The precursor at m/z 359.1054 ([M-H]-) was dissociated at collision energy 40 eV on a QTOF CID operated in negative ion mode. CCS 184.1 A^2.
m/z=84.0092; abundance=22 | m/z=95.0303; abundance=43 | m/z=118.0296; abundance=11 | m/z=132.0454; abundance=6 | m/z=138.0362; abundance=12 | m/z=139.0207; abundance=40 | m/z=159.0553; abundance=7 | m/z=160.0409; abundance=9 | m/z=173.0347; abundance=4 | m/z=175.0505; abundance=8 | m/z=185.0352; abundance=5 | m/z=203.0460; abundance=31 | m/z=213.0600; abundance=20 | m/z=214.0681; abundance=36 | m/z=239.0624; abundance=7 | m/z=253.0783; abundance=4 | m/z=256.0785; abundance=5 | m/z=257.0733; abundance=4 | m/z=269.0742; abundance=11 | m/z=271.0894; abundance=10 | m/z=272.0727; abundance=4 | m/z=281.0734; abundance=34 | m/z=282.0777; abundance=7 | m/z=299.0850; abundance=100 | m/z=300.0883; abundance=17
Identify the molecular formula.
C18H17FN2O5
What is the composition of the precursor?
C18H16FN2O5-
What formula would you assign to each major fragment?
299.0850 C16H12FN2O3-, 281.0734 C16H10FN2O2-, 214.0681 C13H9FNO-, 203.0460 C10H7N2O3-, 95.0303 C6H4F-
Any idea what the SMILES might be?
COC(=O)C(O)CNC(=O)c1cccc(NC(=O)c2ccc(F)cc2)c1
